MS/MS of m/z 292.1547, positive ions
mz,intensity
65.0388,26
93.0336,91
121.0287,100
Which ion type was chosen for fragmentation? [M+H]+. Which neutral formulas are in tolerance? C16H21NO4 (+1.3 ppm), C14H23F2NOS (+2.0 ppm), C9H18F5N5 (-2.8 ppm), C14H26FNS2 (-5.7 ppm), C11H21F4NO3 (+5.7 ppm); 17 CHNOPSFCl formulas within 10 ppm. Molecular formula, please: C16H21NO4. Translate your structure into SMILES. CC1CCCCC1NC(=O)COC(=O)c1ccc(O)cc1. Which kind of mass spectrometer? Bruker timsTOF Pro 2. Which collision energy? 60 eV. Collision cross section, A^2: 173.5.
